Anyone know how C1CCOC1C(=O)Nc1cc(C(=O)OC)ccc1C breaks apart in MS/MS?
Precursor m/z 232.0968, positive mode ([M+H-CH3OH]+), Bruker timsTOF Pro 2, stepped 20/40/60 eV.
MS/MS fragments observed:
#m/z  intensity  ion
71.0497  17  C4H7O+
77.0392  13  C6H5+
79.0547  5
90.0470  2  C7H6+
91.0548  4  C7H7+
104.0505  7  C7H6N+
106.0659  6  C7H8N+
115.0556  2
117.0582  11  C8H7N+
130.0664  5  C9H8N+
132.0452  2  C8H6NO+
134.0609  11  C8H8NO+
143.0738  5  C10H9N+
148.0766  3  C9H10NO+
158.0970  3  C11H12N+
160.0407  6  C9H6NO2+
176.1075  5  C11H14NO+
186.0925  4  C12H12NO+
204.1024  23  C12H14NO2+
232.0976  100  C13H14NO3+
